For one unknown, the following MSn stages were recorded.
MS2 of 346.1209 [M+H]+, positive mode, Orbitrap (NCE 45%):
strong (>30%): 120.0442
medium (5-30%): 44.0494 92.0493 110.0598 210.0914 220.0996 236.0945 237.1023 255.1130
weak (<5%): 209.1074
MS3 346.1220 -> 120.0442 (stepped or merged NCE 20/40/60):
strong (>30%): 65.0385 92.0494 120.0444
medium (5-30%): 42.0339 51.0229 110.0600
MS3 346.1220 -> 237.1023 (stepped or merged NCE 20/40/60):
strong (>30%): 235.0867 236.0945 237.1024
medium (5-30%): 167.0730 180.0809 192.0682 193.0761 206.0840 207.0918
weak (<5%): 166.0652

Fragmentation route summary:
C17H20N3O3S+ -(C10H14N2O2S)-> C7H6NO+
C17H20N3O3S+ -(C2H7NO2S)-> C15H13N2O+
1. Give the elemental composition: C17H19N3O3S
2. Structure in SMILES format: Cc1ccc(C(=O)N2CCc3ccc(S(=O)(=O)N(C)C)cc32)cn1
